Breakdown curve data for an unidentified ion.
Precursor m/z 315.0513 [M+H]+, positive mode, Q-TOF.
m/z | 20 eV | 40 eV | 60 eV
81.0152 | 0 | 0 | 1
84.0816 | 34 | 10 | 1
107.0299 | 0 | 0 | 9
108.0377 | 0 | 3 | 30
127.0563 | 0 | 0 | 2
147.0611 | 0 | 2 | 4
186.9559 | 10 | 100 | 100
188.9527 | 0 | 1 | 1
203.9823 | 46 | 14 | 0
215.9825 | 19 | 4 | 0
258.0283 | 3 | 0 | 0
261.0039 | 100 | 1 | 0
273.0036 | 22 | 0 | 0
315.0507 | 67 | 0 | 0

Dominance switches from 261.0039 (C9H11BrFN2O+) to 186.9559 (C7H5BrF+) across the collision energy range.
State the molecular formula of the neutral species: C13H16BrFN2O. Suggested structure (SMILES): O=C(CNCC1CC1)NCc1cc(F)cc(Br)c1. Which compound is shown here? N-[(3-bromo-5-fluorophenyl)methyl]-2-[(cyclopropylmethyl)amino]acetamide.
